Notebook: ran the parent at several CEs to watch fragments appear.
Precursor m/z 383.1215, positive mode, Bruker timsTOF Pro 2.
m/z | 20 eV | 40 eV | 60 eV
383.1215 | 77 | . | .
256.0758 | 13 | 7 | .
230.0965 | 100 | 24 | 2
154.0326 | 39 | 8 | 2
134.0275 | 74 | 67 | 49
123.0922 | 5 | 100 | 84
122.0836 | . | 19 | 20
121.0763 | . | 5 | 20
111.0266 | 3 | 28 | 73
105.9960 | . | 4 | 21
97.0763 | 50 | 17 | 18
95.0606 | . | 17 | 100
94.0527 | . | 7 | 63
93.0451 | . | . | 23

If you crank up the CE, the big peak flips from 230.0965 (C9H16N3O2S+) to 95.0606 (C5H7N2+).
- Anyone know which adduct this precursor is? [M+H]+
- Major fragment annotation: 256.0758 C10H14N3O3S+, 230.0965 C9H16N3O2S+, 154.0326 C7H8NOS+, 134.0275 C4H8NO2S+, 123.0922 C7H11N2+, 122.0836 C7H10N2+, 121.0763 C7H9N2+, 111.0266 C6H7S+
- Neutral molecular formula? C16H22N4O3S2
- What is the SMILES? C1(c2cnn(CC)c2)CS(=O)(=O)CCN1C(=O)NCCc1ccsc1
